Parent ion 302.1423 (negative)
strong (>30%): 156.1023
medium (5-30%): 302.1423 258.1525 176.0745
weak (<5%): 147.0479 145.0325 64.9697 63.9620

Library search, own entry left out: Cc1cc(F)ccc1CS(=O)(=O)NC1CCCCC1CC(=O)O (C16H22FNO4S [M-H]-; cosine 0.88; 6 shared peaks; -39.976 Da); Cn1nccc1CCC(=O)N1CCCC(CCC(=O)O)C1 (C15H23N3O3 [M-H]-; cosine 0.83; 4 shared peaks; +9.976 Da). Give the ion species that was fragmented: [M-H]-. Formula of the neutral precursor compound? C14H25NO4S. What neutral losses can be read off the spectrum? CO2 (carbon dioxide) to 258.1525. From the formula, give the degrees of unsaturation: 3. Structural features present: carboxylic acid, sulfonamide, piperidine. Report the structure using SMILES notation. O=C(O)CCC1CCCN(S(=O)(=O)CCC2CCC2)C1. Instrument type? Orbitrap ID-X. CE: 30% (normalized).
